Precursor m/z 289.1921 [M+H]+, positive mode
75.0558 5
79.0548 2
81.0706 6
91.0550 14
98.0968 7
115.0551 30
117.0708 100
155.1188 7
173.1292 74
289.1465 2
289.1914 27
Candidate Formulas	C16H29ClO2 (-2.7 ppm), C17H24N2O2 (+3.6 ppm), C12H25ClN6 (+6.6 ppm), C14H28N2O2S (-8.1 ppm), C12H24F4N2O (+8.1 ppm); 12 CHNOPSFCl formulas within 10 ppm
Formula	C17H24N2O2
Smiles	CN(C(=O)NC1CCC(O)CC1)C1CCc2ccccc21
Instrument	Bruker timsTOF Pro 2
Collision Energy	20/40/60 eV combined
